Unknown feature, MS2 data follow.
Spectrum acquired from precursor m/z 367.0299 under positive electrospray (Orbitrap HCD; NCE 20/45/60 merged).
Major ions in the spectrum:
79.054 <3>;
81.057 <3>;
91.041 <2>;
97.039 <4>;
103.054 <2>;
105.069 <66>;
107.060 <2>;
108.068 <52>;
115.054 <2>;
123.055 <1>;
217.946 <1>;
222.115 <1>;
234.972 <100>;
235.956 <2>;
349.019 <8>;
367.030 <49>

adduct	[M+H]+
precursor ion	C15H16IN2O+
formula	C15H15IN2O
smiles	Cc1ccccc1CC(=O)Nc1ccc(I)c(C)n1
